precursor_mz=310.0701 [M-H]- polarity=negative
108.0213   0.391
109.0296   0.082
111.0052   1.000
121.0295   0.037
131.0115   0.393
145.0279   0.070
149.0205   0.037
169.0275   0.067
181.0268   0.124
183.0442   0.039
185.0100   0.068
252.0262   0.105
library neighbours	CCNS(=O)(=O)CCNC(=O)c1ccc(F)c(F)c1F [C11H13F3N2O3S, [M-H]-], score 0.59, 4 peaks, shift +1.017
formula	C15H12F3NO3
smiles	CN(Cc1cc(F)c(F)c(F)c1)C(=O)c1cc(O)cc(O)c1
instrument	Bruker timsTOF Pro 2
collision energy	60 eV
ccs	171.0
